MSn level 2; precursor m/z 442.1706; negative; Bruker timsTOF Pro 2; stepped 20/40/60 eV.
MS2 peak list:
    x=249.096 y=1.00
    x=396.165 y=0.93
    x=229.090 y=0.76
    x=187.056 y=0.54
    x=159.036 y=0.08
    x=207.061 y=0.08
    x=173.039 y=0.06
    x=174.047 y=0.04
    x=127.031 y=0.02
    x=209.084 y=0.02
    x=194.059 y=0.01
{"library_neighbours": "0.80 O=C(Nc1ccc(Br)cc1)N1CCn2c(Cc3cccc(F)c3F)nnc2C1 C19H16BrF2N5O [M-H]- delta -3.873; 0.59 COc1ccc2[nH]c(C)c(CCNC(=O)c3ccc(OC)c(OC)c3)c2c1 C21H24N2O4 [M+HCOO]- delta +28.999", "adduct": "[M+HCOO]-", "candidate_formulas": "C18H22F3N5O2 (-0.4 ppm), C10H26F3N7O4S (+1.2 ppm), C21H21F2N5O (+2.5 ppm), C20H25F2NO5 (+5.8 ppm); 90 CHNOPSFCl formulas within 10 ppm", "formula": "C21H21F2N5O", "fragments": "396.165 C21H20F2N5O-, 249.096 C12H11F2N4-, 229.090 C12H10FN4-", "name": "3-[(2,3-difluorophenyl)methyl]-N-(2-phenylethyl)-5H,6H,7H,8H-[1,2,4]triazolo[4,3-a]pyrazine-7-carboxamide", "smiles": "O=C(NCCc1ccccc1)N1CCn2c(Cc3cccc(F)c3F)nnc2C1"}
